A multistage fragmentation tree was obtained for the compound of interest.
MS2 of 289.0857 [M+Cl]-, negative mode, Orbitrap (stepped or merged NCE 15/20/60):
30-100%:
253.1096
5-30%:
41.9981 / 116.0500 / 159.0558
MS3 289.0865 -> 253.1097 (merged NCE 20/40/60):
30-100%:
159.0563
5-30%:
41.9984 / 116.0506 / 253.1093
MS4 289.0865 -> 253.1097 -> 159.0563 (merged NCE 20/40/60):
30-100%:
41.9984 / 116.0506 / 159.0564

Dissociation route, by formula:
C14H14ClN4O- -(ClH)-> C14H13N4O- -(C5H6N2)-> C9H7N2O-
Molecular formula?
C14H14N4O
Write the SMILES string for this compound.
Cc1cc(CNC(=O)c2cc3ccccc3[nH]2)n[nH]1
